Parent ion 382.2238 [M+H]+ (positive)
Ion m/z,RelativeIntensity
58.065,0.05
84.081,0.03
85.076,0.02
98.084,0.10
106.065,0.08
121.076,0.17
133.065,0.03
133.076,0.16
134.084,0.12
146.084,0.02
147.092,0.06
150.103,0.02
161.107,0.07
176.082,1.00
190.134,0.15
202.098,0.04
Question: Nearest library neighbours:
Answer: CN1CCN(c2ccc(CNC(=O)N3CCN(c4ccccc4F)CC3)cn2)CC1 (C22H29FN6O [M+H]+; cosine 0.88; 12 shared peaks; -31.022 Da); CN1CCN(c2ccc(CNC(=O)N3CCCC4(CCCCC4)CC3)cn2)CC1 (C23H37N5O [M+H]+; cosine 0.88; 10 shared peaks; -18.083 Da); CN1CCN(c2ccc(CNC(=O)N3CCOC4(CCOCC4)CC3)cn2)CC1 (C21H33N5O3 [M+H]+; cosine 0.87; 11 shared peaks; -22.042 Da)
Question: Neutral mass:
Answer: 381.2165
Question: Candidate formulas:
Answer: C21H27N5O2 (+0.1 ppm), C21H35NOS2 (+1.4 ppm), C18H36FNO2S2 (-1.6 ppm), C13H31N7O4S (+1.8 ppm), C20H31NO6 (+3.6 ppm); 18 CHNOPSFCl formulas within 5 ppm
Question: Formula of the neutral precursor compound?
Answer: C21H27N5O2
Question: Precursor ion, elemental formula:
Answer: C21H28N5O2+
Question: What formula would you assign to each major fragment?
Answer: 176.082 C9H10N3O+; 133.076 C8H9N2+; 121.076 C7H9N2+
Question: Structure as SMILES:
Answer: C1(NC(=O)NCc2ccc(N3CCN(C)CC3)nc2)c2ccccc2CC1O
Question: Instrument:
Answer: Orbitrap ID-X
Question: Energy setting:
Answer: NCE 60%
